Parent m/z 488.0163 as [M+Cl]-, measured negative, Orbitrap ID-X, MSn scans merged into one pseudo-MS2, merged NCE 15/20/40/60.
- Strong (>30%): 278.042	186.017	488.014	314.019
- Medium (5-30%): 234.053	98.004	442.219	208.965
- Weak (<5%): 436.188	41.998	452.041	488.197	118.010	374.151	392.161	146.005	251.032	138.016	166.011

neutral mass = 453.0469
candidate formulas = C18H13F6NO4S (-0.1 ppm), C25H10F2N3O2P (-2.1 ppm), C17H12F5NO8 (-3.1 ppm), C13H16F5N3O5S2 (+3.9 ppm), C12H18F3N3O8S2 (-4.1 ppm); 180 CHNOPSFCl formulas within 5 ppm
formula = C18H13F6NO4S
smiles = N#Cc1c(Oc2cccc(OS(=O)(=O)CCCC(F)(F)F)c2)cccc1C(F)(F)F
name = BAY 59-3074
